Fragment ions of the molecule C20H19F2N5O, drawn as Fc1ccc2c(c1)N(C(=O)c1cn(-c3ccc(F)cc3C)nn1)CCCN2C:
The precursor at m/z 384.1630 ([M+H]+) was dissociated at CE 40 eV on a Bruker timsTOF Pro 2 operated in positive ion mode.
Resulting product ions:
308.120|0.648
306.104|0.807
280.119|0.373
266.089|0.505
221.109|0.437
206.086|0.557
193.078|1.000
178.067|0.319
173.108|0.281
165.083|0.561
136.056|0.784
109.045|0.392
CCS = 188.2
